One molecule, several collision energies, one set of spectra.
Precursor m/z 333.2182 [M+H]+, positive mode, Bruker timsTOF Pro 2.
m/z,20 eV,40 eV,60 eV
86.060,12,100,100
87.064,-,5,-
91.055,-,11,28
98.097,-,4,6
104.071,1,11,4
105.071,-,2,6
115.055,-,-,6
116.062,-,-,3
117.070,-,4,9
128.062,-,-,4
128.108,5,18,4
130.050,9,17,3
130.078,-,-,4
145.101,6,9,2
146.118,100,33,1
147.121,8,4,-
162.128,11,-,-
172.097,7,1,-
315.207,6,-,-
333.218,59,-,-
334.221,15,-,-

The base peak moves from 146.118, C7H16NO2+, at the lowest energy to 86.060, C4H8NO+, at the highest.
{"fragments": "162.128 C11H16N+; 146.118 C7H16NO2+; 128.108 C7H14NO+; 91.055 C7H7+; 86.060 C4H8NO+", "formula": "C19H28N2O3", "smiles": "CC(O)CC1COCCN1C(=O)NCC1(Cc2ccccc2)CC1"}
